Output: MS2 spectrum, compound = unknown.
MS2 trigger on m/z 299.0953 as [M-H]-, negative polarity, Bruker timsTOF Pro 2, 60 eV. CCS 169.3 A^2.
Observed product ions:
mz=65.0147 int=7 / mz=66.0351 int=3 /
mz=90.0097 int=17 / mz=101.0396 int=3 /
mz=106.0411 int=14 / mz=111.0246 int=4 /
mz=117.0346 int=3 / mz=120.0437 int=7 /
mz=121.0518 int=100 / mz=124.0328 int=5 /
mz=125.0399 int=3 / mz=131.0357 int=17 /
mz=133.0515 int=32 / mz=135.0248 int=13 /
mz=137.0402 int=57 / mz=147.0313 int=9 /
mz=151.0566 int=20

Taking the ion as [M-H]-, the neutral mass is 299.0953 + 1.0073 = 300.1026 Da.
40 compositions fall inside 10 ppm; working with C15H13FN4O2 (+1.1 ppm; RDBE 11).
Fragment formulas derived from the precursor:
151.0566 C9H8FO-, loss of C6H4N4O
147.0313 C6H3N4O-, loss of C9H9FO
135.0248 C8H4FO-, loss of C7H8N4O
133.0515 C6H5N4-, loss of C9H7FO2
131.0357 C6H3N4-, loss of C9H9FO2
121.0518 C5H5N4-, loss of C10H7FO2
111.0246 C6H4FO-, loss of C9H8N4O
106.0411 C5H4N3-, loss of C10H8FNO2
90.0097 C4N3-, loss of C11H12FNO2
Fragmentation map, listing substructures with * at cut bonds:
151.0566 *C1COc2ccc(F)cc2C1
147.0313 *C(=O)Nc1[nH]nc(C)c1C#N
135.0248 *COc1ccc(F)cc1C*
121.0518 *Nc1[nH]nc(C)c1C#N
Our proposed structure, Cc1n[nH]c(NC(=O)C2COc3ccc(F)cc3C2)c1C#N, matches the formula C15H13FN4O2.
